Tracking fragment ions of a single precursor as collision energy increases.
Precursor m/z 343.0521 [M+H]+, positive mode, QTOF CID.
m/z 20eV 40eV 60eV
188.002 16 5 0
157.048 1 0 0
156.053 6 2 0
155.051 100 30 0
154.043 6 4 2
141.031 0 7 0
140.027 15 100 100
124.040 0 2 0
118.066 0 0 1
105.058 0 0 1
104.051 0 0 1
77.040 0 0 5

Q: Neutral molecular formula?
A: C14H15ClN2O4S
Q: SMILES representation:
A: CCN(c1ccccc1Cl)S(=O)(=O)c1cc(C(=O)O)n(C)c1
